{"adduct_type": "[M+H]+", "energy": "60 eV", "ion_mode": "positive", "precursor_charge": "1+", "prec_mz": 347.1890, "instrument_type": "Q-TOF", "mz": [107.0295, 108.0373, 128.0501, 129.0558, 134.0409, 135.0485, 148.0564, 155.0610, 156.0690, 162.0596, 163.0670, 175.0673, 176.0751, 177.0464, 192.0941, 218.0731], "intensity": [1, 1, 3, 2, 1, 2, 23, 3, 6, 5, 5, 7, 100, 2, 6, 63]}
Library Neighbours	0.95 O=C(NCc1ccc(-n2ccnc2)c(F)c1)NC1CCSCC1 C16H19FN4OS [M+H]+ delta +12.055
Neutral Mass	346.1805
Formula	C18H23FN4O2
Fragments	218.0731 C11H9FN3O+, 192.0941 C10H11FN3+, 176.0751 C10H9FN2+, 175.0673 C10H8FN2+, 163.0670 C9H8FN2+, 162.0596 C9H7FN2+
Smiles	O=C(NCc1ccc(-n2ccnc2)c(F)c1)NC1CCC(CO)CC1
